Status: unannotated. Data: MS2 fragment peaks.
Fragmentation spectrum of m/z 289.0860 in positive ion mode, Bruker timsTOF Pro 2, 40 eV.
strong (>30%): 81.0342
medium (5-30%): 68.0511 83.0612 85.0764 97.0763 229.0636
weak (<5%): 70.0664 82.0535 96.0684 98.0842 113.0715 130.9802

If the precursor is [M+H]+, then M = 289.0860 - 1.0073 = 288.0787 Da.
Mass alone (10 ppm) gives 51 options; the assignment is C11H16N2O5S, error +2.5 ppm, RDBE 5.
Given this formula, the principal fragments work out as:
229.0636 C9H13N2O3S+, loss of C2H4O2
98.0842 C5H10N2+, loss of C6H7O5S
97.0763 C5H9N2+, loss of C6H8O5S
85.0764 C4H9N2+, loss of C7H8O5S
83.0612 C4H7N2+, loss of C7H10O5S
81.0342 C5H5O+, loss of C6H12N2O4S
70.0664 C4H8N+, loss of C7H9NO5S
68.0511 C4H6N+, loss of C7H11NO5S
Fragment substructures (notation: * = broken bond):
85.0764 *N1CCN(*)CC1
83.0612 *N1CCN(*)CC1
Taken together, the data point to COCC(=O)N1CCN(S(=O)(=O)c2ccco2)CC1 (C11H16N2O5S).
